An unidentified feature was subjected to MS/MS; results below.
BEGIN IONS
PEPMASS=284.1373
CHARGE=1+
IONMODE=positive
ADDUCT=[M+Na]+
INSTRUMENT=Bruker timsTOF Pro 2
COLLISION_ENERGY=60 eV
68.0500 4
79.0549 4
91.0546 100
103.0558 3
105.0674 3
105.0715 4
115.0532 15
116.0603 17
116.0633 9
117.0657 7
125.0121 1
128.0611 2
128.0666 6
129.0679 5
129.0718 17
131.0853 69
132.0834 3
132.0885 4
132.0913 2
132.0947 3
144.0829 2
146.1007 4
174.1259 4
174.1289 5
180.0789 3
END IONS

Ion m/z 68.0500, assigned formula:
C4H6N+
Loss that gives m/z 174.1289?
C2H3N2NaO2
Diagnostic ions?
91.0546 = benzyl/tropylium
Identify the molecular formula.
C14H19N3O2
Translate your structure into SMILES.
C1C(c2ccccc2)CCN1C(C)C(=O)NC(N)=O
